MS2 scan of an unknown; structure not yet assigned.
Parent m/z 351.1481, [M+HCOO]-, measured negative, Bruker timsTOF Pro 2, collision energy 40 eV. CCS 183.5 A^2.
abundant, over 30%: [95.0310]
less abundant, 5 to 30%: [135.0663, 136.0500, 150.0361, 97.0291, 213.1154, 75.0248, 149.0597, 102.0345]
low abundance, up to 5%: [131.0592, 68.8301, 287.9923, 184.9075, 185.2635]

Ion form [M+HCOO]-; neutral M computed as 351.1481 - 44.9982 = 306.1499.
formula_candidates=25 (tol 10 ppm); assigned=C15H19FN4O2; error=+2.3 ppm; rdbe=8
Given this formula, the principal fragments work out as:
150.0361 C8H5FNO-, loss of C8H15N3O3
136.0500 C6H6N3O-, loss of C10H14FNO3
102.0345 C7H4N-, loss of C9H16FN3O4
95.0310 C6H4F-, loss of C10H16N4O4
Fragment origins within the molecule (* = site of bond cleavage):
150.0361 *C(=O)NC(*)c1ccccc1F
136.0500 *C(=O)NCc1cnn(C)c1
95.0310 *c1ccccc1F
Structure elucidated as Fc1ccccc1C(NC(=O)NCc1cnn(C)c1)C(C)O; its formula is C15H19FN4O2.
